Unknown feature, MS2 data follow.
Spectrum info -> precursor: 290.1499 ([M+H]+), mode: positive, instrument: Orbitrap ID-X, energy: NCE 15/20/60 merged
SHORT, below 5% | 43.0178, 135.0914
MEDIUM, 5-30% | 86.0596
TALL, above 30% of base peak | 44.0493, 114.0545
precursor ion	C15H20N3O3+
formula	C15H19N3O3
groups	amide; lactam; benzene ring
smiles	CC(=O)N(C)CC(=O)N1c2ccccc2NC(=O)CC1C
